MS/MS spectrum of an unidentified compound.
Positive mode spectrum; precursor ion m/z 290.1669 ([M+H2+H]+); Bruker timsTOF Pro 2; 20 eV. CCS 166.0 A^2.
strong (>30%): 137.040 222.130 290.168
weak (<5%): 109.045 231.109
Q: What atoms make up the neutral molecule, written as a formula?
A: C16H18FN3O
Q: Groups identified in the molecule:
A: amide, benzene ring, piperidine, pyrazole, aryl fluoride
Q: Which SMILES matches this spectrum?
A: Cc1ccc(F)cc1C(=O)N1CCCC(n2cccn2)C1
